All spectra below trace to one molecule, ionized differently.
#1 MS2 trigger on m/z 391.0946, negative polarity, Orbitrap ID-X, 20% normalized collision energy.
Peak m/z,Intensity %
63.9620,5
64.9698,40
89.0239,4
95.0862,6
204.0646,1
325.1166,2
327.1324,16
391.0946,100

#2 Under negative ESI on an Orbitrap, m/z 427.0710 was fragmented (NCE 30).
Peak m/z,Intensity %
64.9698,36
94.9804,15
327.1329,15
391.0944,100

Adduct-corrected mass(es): 392.1019 from 391.0946 as [M-H]-; 392.1016 from 427.0710 as [M+Cl]-.
What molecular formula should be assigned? C16H19F3N2O4S
Note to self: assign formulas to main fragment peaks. from the [M+Cl]- precursor, 391.0944 C16H18F3N2O4S-, 327.1329 C16H18F3N2O2-, 64.9698 HO2S-
Which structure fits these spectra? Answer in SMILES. c1cc(CNC(=O)C2CC23CCS(=O)(=O)CC3)cnc1OCC(F)(F)F
